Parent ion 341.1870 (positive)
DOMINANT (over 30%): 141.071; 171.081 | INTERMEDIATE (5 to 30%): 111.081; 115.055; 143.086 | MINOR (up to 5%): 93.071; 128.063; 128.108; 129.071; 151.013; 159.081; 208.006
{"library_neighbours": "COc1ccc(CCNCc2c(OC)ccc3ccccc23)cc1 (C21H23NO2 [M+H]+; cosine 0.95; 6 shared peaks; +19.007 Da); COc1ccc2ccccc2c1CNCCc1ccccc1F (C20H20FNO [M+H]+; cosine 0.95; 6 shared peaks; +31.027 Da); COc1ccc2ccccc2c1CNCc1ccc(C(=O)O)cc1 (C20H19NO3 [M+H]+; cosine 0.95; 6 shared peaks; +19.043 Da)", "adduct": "[M+H]+", "neutral_mass": "340.1787", "formula": "C20H24N2O3", "precursor_ion": "C20H25N2O3+", "smiles": "C1COC2CC(NC(=O)NCc3c(OC)ccc4ccccc34)C2C1", "name": "1-[(2-methoxynaphthalen-1-yl)methyl]-3-{2-oxabicyclo[4.2.0]octan-7-yl}urea", "instrument": "Bruker timsTOF Pro 2", "collision_energy": "40 eV", "ccs": "176.7"}
